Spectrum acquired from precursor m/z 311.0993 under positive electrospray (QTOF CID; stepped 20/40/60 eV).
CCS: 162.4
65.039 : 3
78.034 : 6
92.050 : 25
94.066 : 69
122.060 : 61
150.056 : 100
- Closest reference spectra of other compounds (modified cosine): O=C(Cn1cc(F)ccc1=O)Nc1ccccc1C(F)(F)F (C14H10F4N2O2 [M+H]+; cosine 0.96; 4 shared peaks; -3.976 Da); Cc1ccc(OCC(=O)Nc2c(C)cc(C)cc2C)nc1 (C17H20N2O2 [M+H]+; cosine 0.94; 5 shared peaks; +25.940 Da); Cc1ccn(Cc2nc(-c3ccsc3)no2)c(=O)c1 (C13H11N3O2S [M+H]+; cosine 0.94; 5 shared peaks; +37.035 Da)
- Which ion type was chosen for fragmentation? [M+H]+
- Mass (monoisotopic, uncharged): 310.0929
- Molecular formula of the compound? C15H13F3N2O2
- Give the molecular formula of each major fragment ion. 150.056 C8H8NO2+, 122.060 C7H8NO+, 94.066 C6H8N+
- What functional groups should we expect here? amide, benzene ring, pyridine, trifluoromethyl
- SMILES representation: Cc1ccc(OCC(=O)Nc2ccccc2C(F)(F)F)nc1
